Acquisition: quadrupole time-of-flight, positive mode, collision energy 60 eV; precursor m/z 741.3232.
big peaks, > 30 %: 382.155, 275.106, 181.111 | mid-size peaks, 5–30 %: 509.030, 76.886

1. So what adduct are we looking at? [2M+Na]+
2. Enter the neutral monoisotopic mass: 359.1667
3. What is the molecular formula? C19H25N3O2S
4. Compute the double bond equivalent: 9
